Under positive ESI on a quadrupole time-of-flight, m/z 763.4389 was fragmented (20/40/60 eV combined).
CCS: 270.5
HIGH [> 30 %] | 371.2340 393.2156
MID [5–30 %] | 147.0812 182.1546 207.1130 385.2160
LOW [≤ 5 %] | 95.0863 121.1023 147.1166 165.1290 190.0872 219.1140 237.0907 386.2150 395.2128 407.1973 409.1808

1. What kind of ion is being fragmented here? [2M+Na]+
2. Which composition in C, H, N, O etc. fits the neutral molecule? C22H30N2O3
3. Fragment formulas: 393.2156 C22H30N2NaO3+, 182.1546 C11H20NO+, 147.0812 C10H11O+
4. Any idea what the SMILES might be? C(=O)(NCCc1ccc2c(c1)CCO2)N1CC2(CCC2)C1C1CCOCC1
